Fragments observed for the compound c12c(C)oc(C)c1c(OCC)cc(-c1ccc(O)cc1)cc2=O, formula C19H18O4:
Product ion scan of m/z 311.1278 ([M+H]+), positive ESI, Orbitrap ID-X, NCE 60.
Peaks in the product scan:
# Tall (above 30% of base peak)
123.0440 / 43.0178 / 161.0598 / 255.1016 / 119.0491 / 105.0698 / 133.0648 / 194.0726 / 237.0911 / 209.0962 / 121.0283 / 191.0856
# Medium (5-30%)
165.0546 / 253.0859 / 219.0807 / 91.0541 / 195.0805 / 240.0782 / 222.0677 / 254.0938
